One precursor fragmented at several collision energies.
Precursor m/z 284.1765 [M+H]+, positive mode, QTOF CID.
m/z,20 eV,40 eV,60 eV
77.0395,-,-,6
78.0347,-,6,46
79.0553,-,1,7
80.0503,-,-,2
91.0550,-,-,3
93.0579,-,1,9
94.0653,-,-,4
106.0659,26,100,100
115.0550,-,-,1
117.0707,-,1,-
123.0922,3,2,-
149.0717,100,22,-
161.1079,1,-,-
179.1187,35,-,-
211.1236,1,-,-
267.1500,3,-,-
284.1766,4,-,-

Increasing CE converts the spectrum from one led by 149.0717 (C8H9N2O+) to one led by 106.0659 (C7H8N+).
Interpreted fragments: 179.1187 C10H15N2O+; 149.0717 C8H9N2O+; 106.0659 C7H8N+; 78.0347 C5H4N+
Composition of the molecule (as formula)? C17H21N3O
Structure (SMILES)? CC(C(=O)NCCc1ccccn1)C(N)c1ccccc1
